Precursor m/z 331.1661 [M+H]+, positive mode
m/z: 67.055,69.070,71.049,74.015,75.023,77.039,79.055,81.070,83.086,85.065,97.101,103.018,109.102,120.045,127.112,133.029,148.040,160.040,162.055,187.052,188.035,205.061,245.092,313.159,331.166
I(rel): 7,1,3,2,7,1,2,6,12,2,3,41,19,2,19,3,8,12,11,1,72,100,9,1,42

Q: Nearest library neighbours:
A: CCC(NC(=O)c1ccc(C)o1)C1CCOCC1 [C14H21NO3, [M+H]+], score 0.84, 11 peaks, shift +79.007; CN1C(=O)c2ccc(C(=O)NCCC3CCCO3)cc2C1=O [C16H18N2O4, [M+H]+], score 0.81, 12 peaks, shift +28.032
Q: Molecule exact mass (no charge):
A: 330.1580
Q: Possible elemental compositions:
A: C18H22N2O4 (+2.6 ppm), C13H22F4N2O3 (+6.6 ppm), C15H23F5O2 (-9.1 ppm), C14H24FN4O2P (-9.9 ppm); 48 CHNOPSFCl formulas within 10 ppm
Q: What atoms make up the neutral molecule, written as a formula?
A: C18H22N2O4
Q: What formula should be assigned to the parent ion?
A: C18H23N2O4+
Q: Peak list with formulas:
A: 205.061 C10H9N2O3+; 188.035 C10H6NO3+; 103.018 C7H3O+
Q: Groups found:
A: amide; imide; benzene ring
Q: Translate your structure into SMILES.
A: CCC(NC(=O)c1ccc2c(c1)C(=O)N(C)C2=O)C1CCOCC1
Q: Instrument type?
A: Bruker timsTOF Pro 2
Q: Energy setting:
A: 20/40/60 eV combined
Q: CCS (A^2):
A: 182.2
